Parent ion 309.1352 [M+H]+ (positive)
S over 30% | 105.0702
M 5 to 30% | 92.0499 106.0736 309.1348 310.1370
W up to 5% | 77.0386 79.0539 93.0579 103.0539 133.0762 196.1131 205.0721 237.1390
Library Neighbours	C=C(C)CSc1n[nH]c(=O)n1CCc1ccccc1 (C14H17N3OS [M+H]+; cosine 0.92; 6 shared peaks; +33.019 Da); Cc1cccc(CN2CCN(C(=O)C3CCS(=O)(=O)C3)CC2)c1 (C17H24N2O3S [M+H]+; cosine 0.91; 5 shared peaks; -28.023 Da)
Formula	C17H16N4O2
Rdbe	12
Smiles	O=C(OCCc1ccccc1)c1cn(Cc2cccnc2)nn1
Name	2-phenylethyl 1-[(pyridin-3-yl)methyl]-1H-1,2,3-triazole-4-carboxylate
Instrument	Bruker timsTOF Pro 2
Collision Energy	20 eV
Ccs	168.7
